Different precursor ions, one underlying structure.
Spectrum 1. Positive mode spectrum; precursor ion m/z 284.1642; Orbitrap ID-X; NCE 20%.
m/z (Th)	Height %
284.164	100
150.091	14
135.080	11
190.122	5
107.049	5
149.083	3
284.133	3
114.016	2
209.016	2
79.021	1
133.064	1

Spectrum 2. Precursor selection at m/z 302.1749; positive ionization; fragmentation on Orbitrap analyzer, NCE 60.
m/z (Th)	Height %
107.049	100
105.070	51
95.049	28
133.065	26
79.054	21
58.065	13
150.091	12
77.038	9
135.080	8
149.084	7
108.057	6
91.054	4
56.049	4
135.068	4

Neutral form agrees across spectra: 301.1675 from 284.1642 as [M+H-H2O]+, 301.1676 from 302.1749 as [M+H]+.
So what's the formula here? C18H23NO3. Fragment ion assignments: from the [M+H]+ precursor, 133.065 C9H9O+; 107.049 C7H7O+; 105.070 C8H9+; 95.049 C6H7O+; 79.054 C6H7+. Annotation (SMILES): CC(COc1ccccc1)NC(C)C(O)c1ccc(O)cc1. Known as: isoxsuprine.
